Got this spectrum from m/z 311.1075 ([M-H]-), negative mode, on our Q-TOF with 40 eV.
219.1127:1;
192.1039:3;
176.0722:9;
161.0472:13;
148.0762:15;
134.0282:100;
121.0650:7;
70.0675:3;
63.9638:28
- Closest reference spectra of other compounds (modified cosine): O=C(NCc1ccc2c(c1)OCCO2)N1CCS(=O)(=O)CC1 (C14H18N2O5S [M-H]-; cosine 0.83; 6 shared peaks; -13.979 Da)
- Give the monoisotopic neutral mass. 312.1144
- Possible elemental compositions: C14H20N2O4S (+1.3 ppm), C15H13FN6O (+4.1 ppm), C16H18F2O4 (-8.1 ppm); 51 CHNOPSFCl formulas within 10 ppm
- MolecularFormula: C14H20N2O4S
- Main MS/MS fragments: 176.0722 C10H10NO2-, 161.0472 C9H7NO2-, 148.0762 C9H10NO-, 134.0282 C4H8NO2S-, 63.9638 O2S-
- Write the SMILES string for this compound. COc1cc(C)cc(CNC(=O)N2CCS(=O)(=O)CC2)c1
